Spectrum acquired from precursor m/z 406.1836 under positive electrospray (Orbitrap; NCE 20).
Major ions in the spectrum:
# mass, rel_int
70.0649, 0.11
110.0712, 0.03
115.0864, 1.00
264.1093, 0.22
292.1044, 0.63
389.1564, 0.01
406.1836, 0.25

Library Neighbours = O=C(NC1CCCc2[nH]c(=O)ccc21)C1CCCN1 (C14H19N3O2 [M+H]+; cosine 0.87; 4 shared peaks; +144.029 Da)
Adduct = [M+H]+
Neutral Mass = 405.1761
Formula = C17H23N7O5
Fragments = 292.1044 C12H14N5O4+, 264.1093 C11H14N5O3+, 115.0864 C5H11N2O+, 70.0649 C4H8N+
Name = Taltirelin
Smiles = CN1C(=O)CC(C(=O)NC(Cc2cnc[nH]2)C(=O)N2CCCC2C(N)=O)NC1=O
